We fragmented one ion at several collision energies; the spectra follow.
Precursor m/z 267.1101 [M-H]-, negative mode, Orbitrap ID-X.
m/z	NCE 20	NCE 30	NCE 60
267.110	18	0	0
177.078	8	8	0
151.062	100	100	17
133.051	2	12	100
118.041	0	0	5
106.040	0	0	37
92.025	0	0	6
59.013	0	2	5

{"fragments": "151.062 C6H7N4O-; 106.040 C5H4N3-", "formula": "C11H16N4O4", "class": "Imidazodiazepines", "smiles": "OCC1OC(n2cnc3c2NC=NCC3O)CC1O", "name": "pentostatin"}
